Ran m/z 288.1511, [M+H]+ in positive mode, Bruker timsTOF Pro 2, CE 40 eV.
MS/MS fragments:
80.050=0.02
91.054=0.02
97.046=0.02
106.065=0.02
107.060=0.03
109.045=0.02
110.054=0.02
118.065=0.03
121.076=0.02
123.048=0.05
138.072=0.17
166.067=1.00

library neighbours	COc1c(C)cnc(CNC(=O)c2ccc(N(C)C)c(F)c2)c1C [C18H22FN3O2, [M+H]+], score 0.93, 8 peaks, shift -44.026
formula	C16H18FN3O
fragments	166.067 C9H9FNO+; 138.072 C8H9FN+; 123.048 C7H6FN+
groups	amide; aniline nitrogen; benzene ring; pyridine; aryl fluoride
smiles	CC(NC(=O)c1ccc(N(C)C)c(F)c1)c1ccncc1
